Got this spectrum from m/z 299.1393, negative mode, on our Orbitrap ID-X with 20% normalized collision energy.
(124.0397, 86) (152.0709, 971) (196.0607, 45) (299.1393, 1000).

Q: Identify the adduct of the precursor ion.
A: [M-H]-
Q: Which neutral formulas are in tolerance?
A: C13H24F3O2P (-0.1 ppm), C10H17FN8O2 (+2.4 ppm), C17H20N2O3 (-2.7 ppm), C17H23ClF2 (+3.1 ppm), C10H25FN4OS2 (+4.0 ppm); 14 CHNOPSFCl formulas within 5 ppm
Q: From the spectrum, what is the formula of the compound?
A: C17H20N2O3
Q: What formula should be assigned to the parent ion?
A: C17H19N2O3-
Q: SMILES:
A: CCOc1cn(C)c(C(=O)Nc2ccccc2CC)cc1=O
